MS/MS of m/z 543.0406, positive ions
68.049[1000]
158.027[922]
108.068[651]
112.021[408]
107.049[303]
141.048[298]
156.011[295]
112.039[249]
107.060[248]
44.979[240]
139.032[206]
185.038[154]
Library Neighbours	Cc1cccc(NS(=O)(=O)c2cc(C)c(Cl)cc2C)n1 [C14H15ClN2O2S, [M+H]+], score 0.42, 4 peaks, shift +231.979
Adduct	[M+H]+
Formula	C18H18N6O8S3
Precursor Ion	C18H19N6O8S3+
Class	Lactams / Beta lactams
Smiles	O=C(O)C1=C(CSc2nnnn2CS(=O)(=O)O)CSC2C(NC(=O)C(O)c3ccccc3)C(=O)N12
Name	Cefonicid
Instrument	Orbitrap ID-X
Collision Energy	NCE 60
